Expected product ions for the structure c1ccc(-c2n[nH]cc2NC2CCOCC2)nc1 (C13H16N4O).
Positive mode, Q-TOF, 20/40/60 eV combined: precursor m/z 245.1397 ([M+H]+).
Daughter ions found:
m/z|RA|assignment
245.1403|999|C13H17N4O+
173.0830|713|C9H9N4+
161.0830|597|C8H9N4+
117.0582|158|
106.0660|89|
107.0618|77|C6H7N2+
